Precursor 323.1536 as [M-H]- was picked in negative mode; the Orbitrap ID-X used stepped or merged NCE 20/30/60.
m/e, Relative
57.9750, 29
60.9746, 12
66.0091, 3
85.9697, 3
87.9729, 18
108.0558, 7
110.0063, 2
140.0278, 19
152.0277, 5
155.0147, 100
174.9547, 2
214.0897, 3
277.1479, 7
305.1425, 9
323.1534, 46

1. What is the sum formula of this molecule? C15H24N4O2S
2. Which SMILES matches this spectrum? CC1CCCC(NC(=O)C[S+]([O-])c2n[nH]c(C3CC3)n2)C1C
3. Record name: 2-[(5-cyclopropyl-1H-1,2,4-triazol-3-yl)sulfinyl]-N-(2,3-dimethylcyclohexyl)acetamide
